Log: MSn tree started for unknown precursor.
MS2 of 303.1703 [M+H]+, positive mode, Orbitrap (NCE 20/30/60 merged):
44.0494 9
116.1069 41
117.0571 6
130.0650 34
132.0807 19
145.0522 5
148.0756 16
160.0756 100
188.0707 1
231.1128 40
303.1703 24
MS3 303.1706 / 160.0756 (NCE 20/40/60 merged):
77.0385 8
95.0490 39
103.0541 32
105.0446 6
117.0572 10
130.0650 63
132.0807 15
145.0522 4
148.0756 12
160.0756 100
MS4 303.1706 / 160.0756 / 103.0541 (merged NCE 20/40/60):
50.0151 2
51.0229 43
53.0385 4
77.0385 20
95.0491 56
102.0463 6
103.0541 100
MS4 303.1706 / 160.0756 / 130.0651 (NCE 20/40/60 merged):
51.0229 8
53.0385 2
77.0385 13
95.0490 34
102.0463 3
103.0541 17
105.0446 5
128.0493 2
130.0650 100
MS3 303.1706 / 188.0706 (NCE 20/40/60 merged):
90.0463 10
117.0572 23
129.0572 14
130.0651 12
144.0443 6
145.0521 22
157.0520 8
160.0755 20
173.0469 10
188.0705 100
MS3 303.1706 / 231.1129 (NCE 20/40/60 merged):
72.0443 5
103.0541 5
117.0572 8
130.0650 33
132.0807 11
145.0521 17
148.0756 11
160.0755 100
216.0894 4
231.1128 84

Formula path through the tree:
C17H23N2O3+, minus C7H13NO2 gives C10H10NO+, minus C2H3NO gives C8H7+
C17H23N2O3+, minus C7H13NO2 gives C10H10NO+, minus CH2O gives C9H8N+
C17H23N2O3+, minus C6H13NO gives C11H10NO2+
C17H23N2O3+, minus C4H8O gives C13H15N2O2+
1. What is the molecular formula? C17H22N2O3
2. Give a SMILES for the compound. CC1(C)COCCN1C(=O)Cc1c[nH]c2cccc(OC)c12
